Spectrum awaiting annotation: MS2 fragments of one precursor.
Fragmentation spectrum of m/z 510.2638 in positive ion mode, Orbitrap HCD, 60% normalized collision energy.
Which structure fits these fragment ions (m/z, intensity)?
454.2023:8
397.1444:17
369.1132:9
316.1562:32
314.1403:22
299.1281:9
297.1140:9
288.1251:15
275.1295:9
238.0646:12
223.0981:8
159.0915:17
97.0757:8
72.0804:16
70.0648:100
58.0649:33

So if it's [M+H]+, the molecule itself is 510.2638 - 1.0073 = 509.2565 Da.
Formula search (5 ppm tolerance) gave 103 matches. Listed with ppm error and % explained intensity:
C25H39N3O6S +1.1 ppm, 88%
C26H35N7O2S -1.5 ppm, 91%
C26H41ClN3O3P -1.7 ppm, 94%
C27H41Cl2N3O2 -2.1 ppm, 91%
No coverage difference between C26H35N7O2S and C26H41ClN3O3P was observed; formula = C26H35N7O2S (-1.5 ppm, RDBE 13).
The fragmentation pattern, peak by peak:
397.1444 C19H21N6O2S+, loss of C7H15N
316.1562 C19H18N5+, loss of C7H18N2O2S
314.1403 C19H16N5+, loss of C7H20N2O2S
159.0915 C10H11N2+, loss of C16H25N5O2S
72.0804 C4H10N+, loss of C22H26N6O2S
70.0648 C4H8N+, loss of C22H28N6O2S
58.0649 C3H8N+, loss of C23H28N6O2S
Pieces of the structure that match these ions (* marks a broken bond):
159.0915 *c1ccc(N2CCN(*)CC2)cc1
72.0804 *NC(C)(C)C
70.0648 *NC(C)(C)C
Formula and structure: C26H35N7O2S; Cc1cnc(Nc2ccc(N3CCN(C)CC3)cc2)nc1Nc1cccc(S(=O)(=O)NC(C)(C)C)c1
What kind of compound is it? Piperazines
